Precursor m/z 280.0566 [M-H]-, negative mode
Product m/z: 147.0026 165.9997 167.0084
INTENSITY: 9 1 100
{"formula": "C12H12FN3O2S", "fragments": "167.0084 C7H4FN2S-; 147.0026 C7H3N2S-", "smiles": "CC(=O)NCCC(=O)Nc1nc2ccc(F)cc2s1", "instrument": "Bruker timsTOF Pro 2", "collision_energy": "40 eV", "ccs": "162.3"}
